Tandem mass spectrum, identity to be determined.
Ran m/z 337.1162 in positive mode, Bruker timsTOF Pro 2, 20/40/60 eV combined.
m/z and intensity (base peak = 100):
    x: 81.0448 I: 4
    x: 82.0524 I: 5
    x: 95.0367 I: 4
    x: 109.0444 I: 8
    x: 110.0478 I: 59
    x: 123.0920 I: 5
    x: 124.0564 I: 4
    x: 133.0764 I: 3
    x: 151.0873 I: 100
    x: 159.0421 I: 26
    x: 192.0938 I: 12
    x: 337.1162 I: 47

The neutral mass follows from [M+H]+ as 337.1162 - 1.0073 = 336.1089 Da.
82 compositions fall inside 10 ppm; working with C17H15F3N2O2 (+1.1 ppm; RDBE 10).
Fragment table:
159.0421 C8H6F3+, loss of C9H10N2O2
123.0920 C7H11N2+, loss of C10H5F3O2
110.0478 C5H6N2O+, loss of C12H10F3O
109.0444 C7H6F+, loss of C10H10F2N2O2
95.0367 C5H5NO+, loss of C12H11F3NO
82.0524 C4H6N2+, loss of C13H10F3O2
81.0448 C4H5N2+, loss of C13H11F3O2
Suggested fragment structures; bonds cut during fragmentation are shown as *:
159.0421 *Cc1cccc(C(F)(F)F)c1
95.0367 *Oc1ncccc1*
On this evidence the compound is 1-{3-methyl-1H,2H,3H-pyrido[2,3-b][1,4]oxazin-1-yl}-2-[3-(trifluoromethyl)phenyl]ethan-1-one (C17H15F3N2O2), SMILES CC1CN(C(=O)Cc2cccc(C(F)(F)F)c2)c2cccnc2O1.
